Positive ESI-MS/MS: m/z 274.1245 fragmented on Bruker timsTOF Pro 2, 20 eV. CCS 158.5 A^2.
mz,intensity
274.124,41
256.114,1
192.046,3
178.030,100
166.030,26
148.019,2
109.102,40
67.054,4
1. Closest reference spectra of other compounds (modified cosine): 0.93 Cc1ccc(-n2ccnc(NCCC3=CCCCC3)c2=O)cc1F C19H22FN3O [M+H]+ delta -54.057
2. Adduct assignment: [M+H-H2O]+
3. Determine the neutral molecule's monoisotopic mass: 291.1271
4. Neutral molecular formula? C16H18FNO3
5. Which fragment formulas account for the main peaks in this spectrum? 178.030 C9H5FNO2+; 166.030 C8H5FNO2+; 109.102 C8H13+
6. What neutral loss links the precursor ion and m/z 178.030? C7H12
7. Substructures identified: imide, alcohol, benzene ring, aryl fluoride
8. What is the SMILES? C1(=O)c2cc(F)ccc2C(=O)N1CC(O)CC1CCCC1
